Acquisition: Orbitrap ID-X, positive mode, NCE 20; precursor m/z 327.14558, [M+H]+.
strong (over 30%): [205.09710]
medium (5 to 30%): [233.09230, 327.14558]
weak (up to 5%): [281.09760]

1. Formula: C17H18N4O3
2. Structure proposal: COc1ccccc1N1CCN(CC(=O)Nc2cccnc2)C1=O
